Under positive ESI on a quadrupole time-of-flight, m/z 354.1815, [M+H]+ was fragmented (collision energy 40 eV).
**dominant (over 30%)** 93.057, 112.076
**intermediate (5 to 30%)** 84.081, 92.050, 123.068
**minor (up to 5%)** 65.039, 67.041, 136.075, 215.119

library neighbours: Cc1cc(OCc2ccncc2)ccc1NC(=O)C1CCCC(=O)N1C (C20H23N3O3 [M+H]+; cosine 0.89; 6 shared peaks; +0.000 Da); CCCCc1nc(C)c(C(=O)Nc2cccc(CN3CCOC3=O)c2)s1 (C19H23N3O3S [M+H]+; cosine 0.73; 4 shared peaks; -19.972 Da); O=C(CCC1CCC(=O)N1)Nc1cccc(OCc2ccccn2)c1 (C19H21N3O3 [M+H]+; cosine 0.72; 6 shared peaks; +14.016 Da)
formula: C20H23N3O3
fragments: 123.068 C7H9NO+; 112.076 C6H10NO+; 93.057 C6H7N+; 92.050 C6H6N+; 84.081 C5H10N+
diagnostic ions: 84.081 = tetrahydropyridinium (piperidine type)
smiles: Cc1cc(OCc2cccnc2)ccc1NC(=O)C1CCCC(=O)N1C
